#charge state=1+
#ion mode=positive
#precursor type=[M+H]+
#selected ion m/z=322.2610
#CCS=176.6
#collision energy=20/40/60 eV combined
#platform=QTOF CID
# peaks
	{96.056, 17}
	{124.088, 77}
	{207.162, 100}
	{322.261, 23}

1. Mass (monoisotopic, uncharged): 321.2529
2. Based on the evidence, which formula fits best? C17H31N5O
3. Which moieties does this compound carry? tertiary amine; morpholine; pyrrolidine
4. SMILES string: c1(C)nn(CC)nc1CN1CCCC1CN1CC(C)OC(C)C1
5. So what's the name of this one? 4-({1-[(2-ethyl-5-methyl-2H-1,2,3-triazol-4-yl)methyl]pyrrolidin-2-yl}methyl)-2,6-dimethylmorpholine
